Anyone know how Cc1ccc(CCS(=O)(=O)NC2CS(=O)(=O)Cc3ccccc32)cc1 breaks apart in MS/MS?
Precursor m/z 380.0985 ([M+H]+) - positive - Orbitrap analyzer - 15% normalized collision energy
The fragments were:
mz,intensity,formula
119.085,868,C9H11+
181.032,999,C9H9O2S+
183.047,583,C9H11O2S+
200.073,101,C9H14NO2S+
